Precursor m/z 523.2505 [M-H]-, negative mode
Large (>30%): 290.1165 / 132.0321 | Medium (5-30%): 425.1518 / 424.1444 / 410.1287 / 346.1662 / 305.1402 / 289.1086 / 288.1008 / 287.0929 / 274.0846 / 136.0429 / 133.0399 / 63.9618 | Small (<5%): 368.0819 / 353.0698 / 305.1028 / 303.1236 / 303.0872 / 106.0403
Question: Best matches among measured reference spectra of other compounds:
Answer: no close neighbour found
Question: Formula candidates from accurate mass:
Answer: C31H37FO6 (+0.7 ppm), C27H36N6O3S (+1.6 ppm), C17H40ClF2N8O4P (+2.1 ppm), C20H39ClFN8O3P (+4.3 ppm), C21H36ClF3N8O2 (-4.6 ppm); 142 CHNOPSFCl formulas within 5 ppm
Question: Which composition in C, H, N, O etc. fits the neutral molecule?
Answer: C27H36N6O3S
Question: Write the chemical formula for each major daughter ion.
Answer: 424.1444 C21H22N5O3S-; 410.1287 C20H20N5O3S-; 63.9618 O2S-
Question: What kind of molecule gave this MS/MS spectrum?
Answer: Benzenesulfonamides
Question: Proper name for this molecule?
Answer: Fedratinib
Question: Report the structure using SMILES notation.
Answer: N(c1cccc(S(=O)(=O)NC(C)(C)C)c1)c1nc(Nc2ccc(OCCN3CCCC3)cc2)ncc1C
Question: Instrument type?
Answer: Orbitrap ID-X
Question: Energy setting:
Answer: NCE 60%
